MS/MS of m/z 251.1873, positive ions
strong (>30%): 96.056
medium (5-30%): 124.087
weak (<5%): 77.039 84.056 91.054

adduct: [M+H]+
candidate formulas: C13H22N4O (+2.6 ppm), C11H27N2O2P (-4.0 ppm), C12H27ClN2O (-4.7 ppm); 5 CHNOPSFCl formulas within 10 ppm
formula: C13H22N4O
smiles: CCn1nc(C)c(CNC(=O)CCC2CCC2)n1
instrument: Bruker timsTOF Pro 2
collision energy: 60 eV
ccs: 163.8
